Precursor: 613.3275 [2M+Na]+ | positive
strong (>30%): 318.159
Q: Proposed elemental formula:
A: C18H21N3O
Q: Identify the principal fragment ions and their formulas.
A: 318.159 C18H21N3NaO+
Q: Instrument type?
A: Bruker timsTOF Pro 2
Q: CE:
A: 60 eV
Q: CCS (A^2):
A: 270.6
